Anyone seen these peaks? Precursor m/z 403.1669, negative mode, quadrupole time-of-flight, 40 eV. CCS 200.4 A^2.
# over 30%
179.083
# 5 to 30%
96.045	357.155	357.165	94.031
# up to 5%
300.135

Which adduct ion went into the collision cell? [M+HCOO]-
Uncharged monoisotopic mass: 358.1681
Formula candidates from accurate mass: C23H22N2O2 (+1.6 ppm), C14H31ClN2O4S (-1.7 ppm), C13H28F2N4OS2 (+4.0 ppm); 66 CHNOPSFCl formulas within 10 ppm
What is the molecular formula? C23H22N2O2
Determine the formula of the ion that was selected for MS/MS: C24H23N2O4-
Annotated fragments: 179.083 C9H11N2O2-; 96.045 C5H6NO-; 94.031 C5H4NO-
Putative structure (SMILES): Cc1noc(C)c1C(=O)NCC1CC2c3ccccc3C1c1ccccc12
